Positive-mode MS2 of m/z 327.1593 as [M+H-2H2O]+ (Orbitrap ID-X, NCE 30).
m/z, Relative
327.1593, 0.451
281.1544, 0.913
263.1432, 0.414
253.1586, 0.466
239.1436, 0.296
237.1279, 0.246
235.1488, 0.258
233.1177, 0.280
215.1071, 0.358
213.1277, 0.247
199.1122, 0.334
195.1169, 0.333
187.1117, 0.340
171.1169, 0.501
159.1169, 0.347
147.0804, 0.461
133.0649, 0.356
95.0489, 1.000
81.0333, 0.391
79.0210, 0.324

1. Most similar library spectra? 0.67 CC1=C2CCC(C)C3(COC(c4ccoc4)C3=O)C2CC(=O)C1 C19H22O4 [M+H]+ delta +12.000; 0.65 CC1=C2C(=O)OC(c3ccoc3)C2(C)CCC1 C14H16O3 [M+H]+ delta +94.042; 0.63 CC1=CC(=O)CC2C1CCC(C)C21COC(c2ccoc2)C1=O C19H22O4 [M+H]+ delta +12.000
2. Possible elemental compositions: C20H26O6 (+0.6 ppm), C10H24F2N6O6 (+1.7 ppm), C17H18N10 (+4.3 ppm), C15H27ClF4N2O (-4.6 ppm); 36 CHNOPSFCl formulas within 5 ppm
3. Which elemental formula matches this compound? C20H26O6
4. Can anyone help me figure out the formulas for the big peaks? 281.1544 C19H21O2+, 171.1169 C13H15+, 95.0489 C6H7O+
5. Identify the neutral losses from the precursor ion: CH2O2 (formic acid (or H2O + CO)) to 281.1544
6. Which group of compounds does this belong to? Prenol lipids / Terpene lactones
7. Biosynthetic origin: Terpenoids; Diterpenoids
8. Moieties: lactone, alcohol, furan
9. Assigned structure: CC1CC(O)C2(CO)C(CO)=CCCC2C12CC(c1ccoc1)OC2=O
10. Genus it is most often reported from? Teucrium
